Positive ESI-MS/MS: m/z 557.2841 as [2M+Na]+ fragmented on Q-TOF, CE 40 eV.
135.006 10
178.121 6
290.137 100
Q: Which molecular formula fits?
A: C14H21NO4
Q: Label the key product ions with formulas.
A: 290.137 C14H21NNaO4+, 178.121 C9H17NNaO+, 135.006 C5H4NaO3+
Q: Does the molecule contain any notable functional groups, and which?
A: carboxylic acid, amide, morpholine
Q: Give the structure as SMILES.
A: O=C(O)C1CC1C(=O)N1CCOC2(CCCCC2)C1
